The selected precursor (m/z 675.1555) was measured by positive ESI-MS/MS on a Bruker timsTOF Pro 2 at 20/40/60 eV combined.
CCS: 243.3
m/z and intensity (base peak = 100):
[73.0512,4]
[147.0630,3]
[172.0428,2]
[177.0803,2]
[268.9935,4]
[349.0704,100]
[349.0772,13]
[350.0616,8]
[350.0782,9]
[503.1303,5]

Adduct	[2M+Na]+
Formula	C18H15ClN2O2
Rdbe	12
Smiles	C(=O)(NCCc1ccc(Cl)cc1)c1ccc(-c2cnco2)cc1
